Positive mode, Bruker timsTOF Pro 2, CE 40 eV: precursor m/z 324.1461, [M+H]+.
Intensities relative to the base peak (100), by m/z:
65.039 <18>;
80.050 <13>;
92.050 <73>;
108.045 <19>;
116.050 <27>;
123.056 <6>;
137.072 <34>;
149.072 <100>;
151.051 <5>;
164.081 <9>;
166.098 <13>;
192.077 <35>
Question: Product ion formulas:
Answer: 192.077 C9H10N3O2+, 149.072 C8H9N2O+, 137.072 C7H9N2O+, 116.050 C8H6N+, 108.045 C6H6NO+
Question: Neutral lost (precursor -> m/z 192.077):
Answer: C8H8N2
Question: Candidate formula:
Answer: C17H17N5O2
Question: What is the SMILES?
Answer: Cn1cnc2c(c1=O)CCN(C(=O)NCc1ccc(C#N)cc1)C2
Question: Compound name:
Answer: N-[(4-cyanophenyl)methyl]-3-methyl-4-oxo-3H,4H,5H,6H,7H,8H-pyrido[3,4-d]pyrimidine-7-carboxamide
